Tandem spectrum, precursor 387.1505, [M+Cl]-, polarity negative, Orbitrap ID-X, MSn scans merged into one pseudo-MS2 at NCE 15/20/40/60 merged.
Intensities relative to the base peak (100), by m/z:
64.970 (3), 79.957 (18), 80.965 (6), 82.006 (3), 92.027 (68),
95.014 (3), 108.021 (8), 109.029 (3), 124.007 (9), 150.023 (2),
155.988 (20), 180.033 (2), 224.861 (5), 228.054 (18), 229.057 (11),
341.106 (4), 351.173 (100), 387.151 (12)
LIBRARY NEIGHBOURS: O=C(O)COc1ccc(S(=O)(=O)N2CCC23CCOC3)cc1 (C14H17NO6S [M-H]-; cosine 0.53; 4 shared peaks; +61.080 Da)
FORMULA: C18H28N2O3S
PRECURSOR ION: C18H28ClN2O3S-
FRAGMENTS: 351.173 C18H27N2O3S-; 79.957 O3S-
RDBE: 6
GROUPS: phenol, tertiary amine, sulfonamide, benzene ring, piperidine, pyrrolidine
SMILES: CC1CCN(CCC2CCCN2S(=O)(=O)c2cccc(O)c2)CC1
